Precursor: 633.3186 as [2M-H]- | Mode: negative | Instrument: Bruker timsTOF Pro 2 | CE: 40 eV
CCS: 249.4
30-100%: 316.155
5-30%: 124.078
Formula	C18H23NO4
Smiles	COc1ccccc1CC(CNC(=O)C1C2CCCC21)C(=O)O
Name	3-({bicyclo[3.1.0]hexan-6-yl}formamido)-2-[(2-methoxyphenyl)methyl]propanoic acid
